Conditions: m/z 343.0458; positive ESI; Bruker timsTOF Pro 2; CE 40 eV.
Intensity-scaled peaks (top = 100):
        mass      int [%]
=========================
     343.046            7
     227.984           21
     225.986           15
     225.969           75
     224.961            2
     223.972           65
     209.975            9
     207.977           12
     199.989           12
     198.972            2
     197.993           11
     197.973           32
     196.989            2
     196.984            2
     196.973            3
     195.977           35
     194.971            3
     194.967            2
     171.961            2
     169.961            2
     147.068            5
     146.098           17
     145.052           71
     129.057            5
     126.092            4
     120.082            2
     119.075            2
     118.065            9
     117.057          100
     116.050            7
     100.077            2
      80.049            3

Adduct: [M+H]+
Neutral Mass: 342.0379
Precursor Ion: C14H17BrFN2O2+
Fragments: 145.052 C9H7NO+, 129.057 C9H7N+, 118.065 C8H8N+, 117.057 C8H7N+, 116.050 C8H6N+
Formula: C14H16BrFN2O2
Rdbe: 7
Groups: amide; alcohol; pyridine; pyrrolidine; aryl bromide
Smiles: O=C(c1cc(Br)cnc1C1CC1)N1CCC(F)(CO)C1
